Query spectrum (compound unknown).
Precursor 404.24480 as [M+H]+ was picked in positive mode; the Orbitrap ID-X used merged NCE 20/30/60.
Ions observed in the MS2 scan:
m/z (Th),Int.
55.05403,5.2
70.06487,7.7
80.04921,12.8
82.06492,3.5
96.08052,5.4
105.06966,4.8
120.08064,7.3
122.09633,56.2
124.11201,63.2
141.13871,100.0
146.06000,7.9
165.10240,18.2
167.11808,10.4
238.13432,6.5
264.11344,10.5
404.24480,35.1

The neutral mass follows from [M+H]+ as 404.24480 - 1.0073 = 403.2375 Da.
For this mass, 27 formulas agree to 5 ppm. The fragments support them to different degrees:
C24H29N5O +0.8 ppm, 100%
C21H30FN5O2 -2.1 ppm, 97%
C22H34N3O2P -3.3 ppm, 97%
The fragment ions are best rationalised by C24H29N5O (delta +0.8 ppm, RDBE 13).
Working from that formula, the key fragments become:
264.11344 C16H14N3O+, loss of C8H16N2
167.11808 C9H15N2O+, loss of C15H15N3
165.10240 C9H13N2O+, loss of C15H17N3
146.06000 C9H8NO+, loss of C15H22N4
141.13871 C8H17N2+, loss of C16H13N3O
124.11201 C8H14N+, loss of C16H16N4O
122.09633 C8H12N+, loss of C16H18N4O
80.04921 C5H6N+, loss of C19H24N4O
70.06487 C4H8N+, loss of C20H22N4O; pyrrolinium (proline/pyrrolidine immonium)
Result: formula C24H29N5O, SMILES O=C(NCc1cccc(Cn2cnc3ccccc32)c1)NC1CCN2CCCC2C1
